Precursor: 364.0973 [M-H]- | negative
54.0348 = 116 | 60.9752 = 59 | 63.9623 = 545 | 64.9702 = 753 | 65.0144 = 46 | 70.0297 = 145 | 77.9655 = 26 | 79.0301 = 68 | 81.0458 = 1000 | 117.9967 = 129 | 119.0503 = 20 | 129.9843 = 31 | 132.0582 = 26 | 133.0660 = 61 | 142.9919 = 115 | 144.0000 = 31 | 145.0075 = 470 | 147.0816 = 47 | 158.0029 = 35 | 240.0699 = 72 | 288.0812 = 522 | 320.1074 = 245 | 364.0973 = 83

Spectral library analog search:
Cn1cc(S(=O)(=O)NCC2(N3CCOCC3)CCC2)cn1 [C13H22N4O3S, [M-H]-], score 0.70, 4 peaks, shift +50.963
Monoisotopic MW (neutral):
365.1045
Which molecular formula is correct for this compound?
C16H19N3O5S
Proposed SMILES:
COc1cccc(C2CCCN2S(=O)(=O)c2cnn(CC(=O)O)c2)c1
Instrument:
Orbitrap ID-X, MSn scans merged into one pseudo-MS2
Collision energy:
NCE 20/30/40/60 merged
